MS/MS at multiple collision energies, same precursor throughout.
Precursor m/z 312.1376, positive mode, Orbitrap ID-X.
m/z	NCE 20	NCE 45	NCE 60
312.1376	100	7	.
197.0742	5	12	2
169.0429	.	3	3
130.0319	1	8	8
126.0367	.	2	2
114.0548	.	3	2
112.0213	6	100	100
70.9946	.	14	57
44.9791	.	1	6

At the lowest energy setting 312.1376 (C14H22N3O3S+) is the base peak; at the highest, 112.0213 (C5H6NS+) is.
1. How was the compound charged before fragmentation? [M+H]+
2. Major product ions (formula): 197.0742 C9H13N2OS+; 112.0213 C5H6NS+
3. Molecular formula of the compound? C14H21N3O3S
4. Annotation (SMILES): Cc1nc(CN2CCOC(C(=O)N3CCOCC3)C2)cs1
